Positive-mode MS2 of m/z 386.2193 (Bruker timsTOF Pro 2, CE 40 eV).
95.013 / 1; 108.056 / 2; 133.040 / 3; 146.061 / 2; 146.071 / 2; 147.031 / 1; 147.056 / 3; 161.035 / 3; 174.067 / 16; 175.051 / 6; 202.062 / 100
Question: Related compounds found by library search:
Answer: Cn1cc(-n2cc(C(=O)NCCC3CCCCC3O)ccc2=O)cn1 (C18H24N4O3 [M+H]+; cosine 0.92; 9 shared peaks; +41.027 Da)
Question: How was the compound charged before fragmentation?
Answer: [M+H]+
Question: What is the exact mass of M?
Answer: 385.2114
Question: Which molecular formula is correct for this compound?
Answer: C20H27N5O3
Question: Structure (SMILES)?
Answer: CC1CN(C2CCOCC2)CCN1C(=O)c1ccc(=O)n(-c2cnn(C)c2)c1
